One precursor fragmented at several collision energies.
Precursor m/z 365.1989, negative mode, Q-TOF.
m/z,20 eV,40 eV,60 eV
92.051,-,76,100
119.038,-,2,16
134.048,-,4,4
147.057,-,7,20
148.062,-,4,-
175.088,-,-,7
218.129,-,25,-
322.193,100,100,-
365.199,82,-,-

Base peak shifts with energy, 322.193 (C20H24N3O-) first, then 92.051 (C6H6N-) at the top of the ramp.
Question: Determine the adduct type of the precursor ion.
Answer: [M-H]-
Question: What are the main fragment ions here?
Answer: 322.193 C20H24N3O-, 218.129 C12H16N3O-, 147.057 C8H7N2O-, 92.051 C6H6N-
Question: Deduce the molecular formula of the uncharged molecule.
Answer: C21H26N4O2
Question: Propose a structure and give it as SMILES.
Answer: O=C(NCC1CCN(CCc2ccccc2)C1)c1ccc(NC(N)=O)cc1
